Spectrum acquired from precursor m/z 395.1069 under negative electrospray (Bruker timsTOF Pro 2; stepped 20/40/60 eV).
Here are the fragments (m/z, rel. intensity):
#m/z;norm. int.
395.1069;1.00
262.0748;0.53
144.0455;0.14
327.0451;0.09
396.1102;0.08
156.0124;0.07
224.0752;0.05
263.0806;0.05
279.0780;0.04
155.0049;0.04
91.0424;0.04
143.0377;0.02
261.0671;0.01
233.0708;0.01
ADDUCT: [M-H]-
FORMULA: C21H20N2O4S
SMILES: O=C(Nc1cccc(S(=O)(=O)C2CCCC2)c1)c1c[nH]c2ccccc2c1=O
